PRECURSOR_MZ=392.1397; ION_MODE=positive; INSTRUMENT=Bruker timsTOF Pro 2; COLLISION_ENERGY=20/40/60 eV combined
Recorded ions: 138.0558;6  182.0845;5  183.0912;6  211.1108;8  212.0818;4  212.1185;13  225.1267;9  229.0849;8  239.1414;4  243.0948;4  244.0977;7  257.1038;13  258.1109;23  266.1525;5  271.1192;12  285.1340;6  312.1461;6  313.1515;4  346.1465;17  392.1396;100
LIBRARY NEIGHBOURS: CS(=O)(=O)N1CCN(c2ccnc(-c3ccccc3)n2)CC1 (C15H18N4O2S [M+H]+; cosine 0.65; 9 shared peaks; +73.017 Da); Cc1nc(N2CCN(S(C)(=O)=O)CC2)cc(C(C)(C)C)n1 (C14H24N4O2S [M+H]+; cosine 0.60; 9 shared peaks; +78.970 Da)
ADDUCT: [M+H]+
CANDIDATE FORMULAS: C17H21N5O4S (+2.6 ppm), C14H20ClF2N7O2 (-2.8 ppm), C15H18FN9OS (-3.8 ppm), C14H31ClNO5PS (-6.4 ppm); 125 CHNOPSFCl formulas within 10 ppm
FORMULA: C17H21N5O4S
RDBE: 10
NAME: 4-ethyl-6-(4-methanesulfonylpiperazin-1-yl)-2-(4-nitrophenyl)pyrimidine
SMILES: CCc1cc(N2CCN(S(C)(=O)=O)CC2)nc(-c2ccc([N+](=O)[O-])cc2)n1
